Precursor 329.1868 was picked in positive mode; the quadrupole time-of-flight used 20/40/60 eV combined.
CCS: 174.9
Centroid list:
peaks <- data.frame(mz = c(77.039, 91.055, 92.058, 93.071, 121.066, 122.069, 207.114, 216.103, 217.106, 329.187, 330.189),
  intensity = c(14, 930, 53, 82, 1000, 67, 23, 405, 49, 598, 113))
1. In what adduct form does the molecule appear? [M+H]+
2. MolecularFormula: C19H24N2O3
3. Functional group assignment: methoxy; tertiary amine; benzene ring; pyridine; pyrrolidine
4. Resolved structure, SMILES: COc1ccccc1CN1CC(OC)CC1COc1cccnc1
